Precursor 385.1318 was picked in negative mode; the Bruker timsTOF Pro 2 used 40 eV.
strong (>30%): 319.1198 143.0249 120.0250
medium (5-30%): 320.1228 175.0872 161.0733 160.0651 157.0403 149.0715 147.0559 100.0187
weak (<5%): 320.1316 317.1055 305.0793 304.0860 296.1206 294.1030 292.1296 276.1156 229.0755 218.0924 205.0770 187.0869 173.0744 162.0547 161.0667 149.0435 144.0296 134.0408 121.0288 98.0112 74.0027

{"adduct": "[M+HCOO]-", "formula": "C18H17FN4O2", "groups": "amide, aniline nitrogen, nitrile, benzene ring, aryl fluoride", "name": "2-[1-(3-{[(3-cyano-4-fluorophenyl)methyl]amino}phenyl)-N-methylformamido]acetamide", "smiles": "CN(CC(N)=O)C(=O)c1cccc(NCc2ccc(F)c(C#N)c2)c1"}
